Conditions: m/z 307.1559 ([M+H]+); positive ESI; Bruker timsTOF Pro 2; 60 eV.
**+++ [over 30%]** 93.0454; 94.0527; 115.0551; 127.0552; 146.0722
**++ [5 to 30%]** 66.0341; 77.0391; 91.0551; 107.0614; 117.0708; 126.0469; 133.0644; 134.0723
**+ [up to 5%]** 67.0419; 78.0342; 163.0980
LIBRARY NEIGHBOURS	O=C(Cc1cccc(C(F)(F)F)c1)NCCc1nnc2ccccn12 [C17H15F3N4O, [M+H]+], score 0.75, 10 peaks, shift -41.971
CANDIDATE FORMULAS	C18H18N4O (+1.8 ppm), C16H23N2O2P (-3.6 ppm), C11H15FN10 (+6.9 ppm); 28 CHNOPSFCl formulas within 10 ppm
FORMULA	C18H18N4O
SMILES	O=C(NCCc1nnc2ccccn12)C1CC1c1ccccc1
